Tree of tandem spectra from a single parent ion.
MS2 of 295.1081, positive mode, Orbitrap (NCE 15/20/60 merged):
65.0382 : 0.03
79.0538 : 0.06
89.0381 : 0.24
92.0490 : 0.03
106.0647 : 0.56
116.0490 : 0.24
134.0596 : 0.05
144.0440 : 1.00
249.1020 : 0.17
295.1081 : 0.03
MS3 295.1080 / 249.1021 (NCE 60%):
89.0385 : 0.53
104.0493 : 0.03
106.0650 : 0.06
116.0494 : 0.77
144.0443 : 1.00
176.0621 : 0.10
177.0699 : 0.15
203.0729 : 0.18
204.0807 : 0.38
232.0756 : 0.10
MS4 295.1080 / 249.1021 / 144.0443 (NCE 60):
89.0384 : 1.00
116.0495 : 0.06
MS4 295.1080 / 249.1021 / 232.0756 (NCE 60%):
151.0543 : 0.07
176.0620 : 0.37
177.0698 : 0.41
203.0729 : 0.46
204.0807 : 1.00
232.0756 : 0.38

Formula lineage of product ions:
C17H15N2O3+, minus CH2O2 gives C16H13N2O+, minus C7H7N gives C9H6NO+
C17H15N2O3+, minus CH2O2 gives C16H13N2O+, minus H3N gives C16H10NO+
adduct	[M+H]+
formula	C17H14N2O3
smiles	O=C(NC(C(=O)O)c1ccccc1)c1cc2ccccc2[nH]1
